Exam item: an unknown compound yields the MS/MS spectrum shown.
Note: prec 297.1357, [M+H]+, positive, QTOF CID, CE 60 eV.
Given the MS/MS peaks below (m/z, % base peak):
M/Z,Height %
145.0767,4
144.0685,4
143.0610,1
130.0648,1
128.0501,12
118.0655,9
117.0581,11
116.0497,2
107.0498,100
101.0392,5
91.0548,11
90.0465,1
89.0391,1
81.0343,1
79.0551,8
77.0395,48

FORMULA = C16H16N4O2
SMILES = C(Nc1ccc(-n2cc(CO)nn2)cc1)c1ccc(O)cc1
